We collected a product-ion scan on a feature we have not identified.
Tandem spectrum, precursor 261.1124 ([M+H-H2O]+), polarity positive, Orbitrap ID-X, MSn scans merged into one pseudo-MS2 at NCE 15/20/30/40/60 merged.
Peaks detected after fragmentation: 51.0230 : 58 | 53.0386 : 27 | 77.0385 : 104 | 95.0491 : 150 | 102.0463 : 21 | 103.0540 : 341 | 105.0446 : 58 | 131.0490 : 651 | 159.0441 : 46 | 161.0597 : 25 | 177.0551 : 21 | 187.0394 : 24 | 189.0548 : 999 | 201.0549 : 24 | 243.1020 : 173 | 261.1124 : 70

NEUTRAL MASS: 278.1154
PRECURSOR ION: C15H17O4+
FRAGMENTS: 243.1020 C15H15O3+, 189.0548 C11H9O3+, 159.0441 C10H7O2+, 131.0490 C9H7O+, 103.0540 C8H7+, 77.0385 C6H5+, 51.0230 C4H3+
NEUTRAL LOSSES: H2O (water) to 243.1020
DIAGNOSTIC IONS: 77.0385 = phenyl
FORMULA: C15H18O5
RDBE: 7
CLASS: Phenylpropanoids and polyketides > Coumarins and derivatives
NP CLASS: Shikimates and Phenylpropanoids > Coumarins > Simple coumarins
GROUPS: alcohol; methoxy; benzene ring
SMILES: c1(CC(O)C(C)(C)O)c(OC)ccc2ccc(=O)oc12
NAME: Meranzin
MAIN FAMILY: Rutaceae
